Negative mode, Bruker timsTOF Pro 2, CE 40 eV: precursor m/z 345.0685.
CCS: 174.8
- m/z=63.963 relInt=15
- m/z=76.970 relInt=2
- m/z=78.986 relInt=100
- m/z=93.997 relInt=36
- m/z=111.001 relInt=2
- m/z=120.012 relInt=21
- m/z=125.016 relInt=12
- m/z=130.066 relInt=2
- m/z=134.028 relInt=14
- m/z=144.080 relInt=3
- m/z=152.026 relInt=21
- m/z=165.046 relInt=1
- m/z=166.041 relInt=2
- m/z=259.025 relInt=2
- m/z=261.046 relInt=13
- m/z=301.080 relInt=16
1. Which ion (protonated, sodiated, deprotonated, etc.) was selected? [M-H]-
2. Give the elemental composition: C14H19ClN2O4S
3. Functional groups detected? carboxylic acid; tertiary amine; sulfonamide; benzene ring; piperazine; aryl chloride
4. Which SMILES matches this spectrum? CC1CN(Cc2c(Cl)cccc2C(=O)O)CCN1S(C)(=O)=O
